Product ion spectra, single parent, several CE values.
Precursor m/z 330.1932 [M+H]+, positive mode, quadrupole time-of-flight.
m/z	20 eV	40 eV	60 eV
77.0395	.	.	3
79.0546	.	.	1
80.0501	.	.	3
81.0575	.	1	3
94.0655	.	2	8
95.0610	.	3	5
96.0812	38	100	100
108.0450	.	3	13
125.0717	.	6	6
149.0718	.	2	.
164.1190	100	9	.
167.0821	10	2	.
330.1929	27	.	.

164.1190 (C9H14N3+) dominates at low energy and 96.0812 (C6H10N+) at high energy.
Determine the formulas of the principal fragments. 164.1190 C9H14N3+, 108.0450 C6H6NO+, 96.0812 C6H10N+
Which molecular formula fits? C17H23N5O2
Propose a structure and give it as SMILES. CC(=O)NCc1cc(OC2CCN(CCn3cccn3)C2)ccn1
